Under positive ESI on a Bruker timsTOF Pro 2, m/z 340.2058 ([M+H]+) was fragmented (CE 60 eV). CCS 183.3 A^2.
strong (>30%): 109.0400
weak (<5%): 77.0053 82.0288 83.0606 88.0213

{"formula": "C17H29N3O2S", "smiles": "n1cc(C(=O)N2CCS(=O)C(C)(C)CC2)c(C)n1C(CC)CC"}
